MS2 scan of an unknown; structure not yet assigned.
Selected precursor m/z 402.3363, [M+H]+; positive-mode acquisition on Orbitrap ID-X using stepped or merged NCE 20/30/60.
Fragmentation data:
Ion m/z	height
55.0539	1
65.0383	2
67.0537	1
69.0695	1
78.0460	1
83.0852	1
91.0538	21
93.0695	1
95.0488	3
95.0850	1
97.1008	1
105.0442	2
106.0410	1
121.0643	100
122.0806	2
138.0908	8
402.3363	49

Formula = C26H43NO2
Smiles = C(CC)CCCCCC=CCCCCCCCC(=O)NCc1cccc(OC)c1
Name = (9Z)-N-[(3-Methoxyphenyl)methyl]-9-octadecenamide
